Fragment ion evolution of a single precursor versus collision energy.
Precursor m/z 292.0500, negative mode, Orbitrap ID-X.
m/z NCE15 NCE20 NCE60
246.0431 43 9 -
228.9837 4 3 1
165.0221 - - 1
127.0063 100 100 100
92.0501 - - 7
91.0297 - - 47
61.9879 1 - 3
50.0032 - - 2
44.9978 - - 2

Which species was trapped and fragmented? [M+HCOO]-. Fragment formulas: 246.0431 C12H9ClN3O-; 127.0063 C5H4ClN2-; 91.0297 C5H3N2-. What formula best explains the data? C12H10ClN3O. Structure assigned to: Forchlorfenuron. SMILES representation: O=C(Nc1ccccc1)Nc1ccnc(Cl)c1.
